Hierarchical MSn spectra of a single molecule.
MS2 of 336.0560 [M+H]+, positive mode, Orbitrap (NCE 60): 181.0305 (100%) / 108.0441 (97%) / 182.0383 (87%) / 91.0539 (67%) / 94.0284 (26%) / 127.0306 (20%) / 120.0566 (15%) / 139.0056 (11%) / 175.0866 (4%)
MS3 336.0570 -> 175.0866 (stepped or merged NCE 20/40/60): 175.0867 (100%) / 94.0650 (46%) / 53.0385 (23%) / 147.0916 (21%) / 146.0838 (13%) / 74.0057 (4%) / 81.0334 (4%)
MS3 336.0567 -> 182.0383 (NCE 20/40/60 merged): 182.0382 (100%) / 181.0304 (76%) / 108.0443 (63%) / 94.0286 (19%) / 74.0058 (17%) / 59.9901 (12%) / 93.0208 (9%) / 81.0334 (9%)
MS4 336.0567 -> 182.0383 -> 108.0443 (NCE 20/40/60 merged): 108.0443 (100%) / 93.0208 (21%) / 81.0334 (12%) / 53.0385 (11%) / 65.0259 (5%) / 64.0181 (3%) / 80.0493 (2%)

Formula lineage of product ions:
C15H15ClN3O2S+ -(C8H7ClO)-> C7H8N3OS+
Formula: C15H14ClN3O2S
Smiles: c1(-c2nnc(SCCOc3ccc(Cl)cc3)n2C)ccco1
